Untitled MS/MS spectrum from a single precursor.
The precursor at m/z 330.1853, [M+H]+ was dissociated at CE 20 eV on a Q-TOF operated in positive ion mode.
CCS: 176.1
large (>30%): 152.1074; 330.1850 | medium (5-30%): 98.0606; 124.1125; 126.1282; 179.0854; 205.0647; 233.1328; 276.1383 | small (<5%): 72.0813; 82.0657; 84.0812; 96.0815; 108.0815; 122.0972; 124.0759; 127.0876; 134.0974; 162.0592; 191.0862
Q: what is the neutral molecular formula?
C15H27N3O3S
Proposed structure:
CS(=O)(=O)N1CCC(CNC(=O)N(CC2CC2)CC2CC2)C1
Identity:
3,3-bis(cyclopropylmethyl)-1-[(1-methanesulfonylpyrrolidin-3-yl)methyl]urea
